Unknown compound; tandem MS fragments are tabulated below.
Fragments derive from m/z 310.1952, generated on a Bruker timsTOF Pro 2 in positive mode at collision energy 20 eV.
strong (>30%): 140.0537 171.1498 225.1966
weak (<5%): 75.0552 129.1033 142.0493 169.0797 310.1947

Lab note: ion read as [M+H]+, so M = 310.1952 - 1.0073 = 309.1879 Da.
formula_candidates=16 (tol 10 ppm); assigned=C16H27N3OS; error=+1.4 ppm; rdbe=5
Main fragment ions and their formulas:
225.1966 C13H25N2O+, loss of C3H3NS
171.1498 C9H19N2O+, loss of C7H9NS
140.0537 C7H10NS+, loss of C9H18N2O
Suggested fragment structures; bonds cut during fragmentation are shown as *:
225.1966 *C(C)(CC)NCC(=O)NC1CCCCC1C
171.1498 *NCC(=O)NC1CCCCC1C
140.0537 *C(C)(CC)c1nccs1
All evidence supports C16H27N3OS with the connectivity c1(C(C)(CC)NCC(=O)NC2CCCCC2C)nccs1.
